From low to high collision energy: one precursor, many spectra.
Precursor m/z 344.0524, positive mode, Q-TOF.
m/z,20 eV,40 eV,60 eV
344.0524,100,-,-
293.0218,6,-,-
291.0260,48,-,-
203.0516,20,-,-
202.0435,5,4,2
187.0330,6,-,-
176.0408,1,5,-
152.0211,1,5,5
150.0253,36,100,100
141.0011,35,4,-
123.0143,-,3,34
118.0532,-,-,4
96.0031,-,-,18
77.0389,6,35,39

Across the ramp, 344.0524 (C16H14N3O2S2+) is the base peak at the low end and 150.0253 (C7H6N2S+) at the high end.
Q: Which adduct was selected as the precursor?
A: [M+H]+
Q: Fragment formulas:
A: 291.0260 C13H11N2O2S2+; 150.0253 C7H6N2S+; 141.0011 C6H5O2S+; 123.0143 C6H5NS+; 96.0031 C5H4S+; 77.0389 C6H5+
Q: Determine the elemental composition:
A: C16H13N3O2S2
Q: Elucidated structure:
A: N#CCCN(c1nc2ccccc2s1)S(=O)(=O)c1ccccc1
